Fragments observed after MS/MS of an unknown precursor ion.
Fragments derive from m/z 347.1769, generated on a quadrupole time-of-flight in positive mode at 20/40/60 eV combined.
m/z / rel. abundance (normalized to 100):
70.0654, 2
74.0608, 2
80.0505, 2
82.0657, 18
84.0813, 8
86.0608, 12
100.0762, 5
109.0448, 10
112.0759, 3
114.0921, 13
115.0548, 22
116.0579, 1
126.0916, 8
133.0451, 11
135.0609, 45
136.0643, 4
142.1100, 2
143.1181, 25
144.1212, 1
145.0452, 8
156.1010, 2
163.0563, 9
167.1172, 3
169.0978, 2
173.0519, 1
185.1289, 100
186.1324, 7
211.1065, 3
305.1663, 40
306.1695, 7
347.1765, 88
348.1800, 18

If [M+H]+ is correct, the neutral compound is 347.1769 - 1.0073 = 346.1696 Da.
Formula: C19H23FN2O3, +1.0 ppm, RDBE 9 (one of 52 candidates at 10 ppm).
Product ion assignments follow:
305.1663 C17H22FN2O2+, loss of ketene (C2H2O)
185.1289 C9H17N2O2+, loss of C10H7FO
143.1181 C7H15N2O+, loss of C12H9FO2
135.0609 C9H8F+, loss of C10H16N2O3
82.0657 C5H8N+, loss of C14H16FNO3
Annotated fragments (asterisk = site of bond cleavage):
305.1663 *N1CCOC2CCN(C(=O)CC=Cc3ccccc3F)CC21
185.1289 *N1CCC2OCCN(C(C)=O)C2C1
143.1181 *N1CCC2OCCN(*)C2C1
135.0609 *CC=Cc1ccccc1F
Structure: CC(=O)N1CCOC2CCN(C(=O)CC=Cc3ccccc3F)CC21 (C19H23FN2O3).
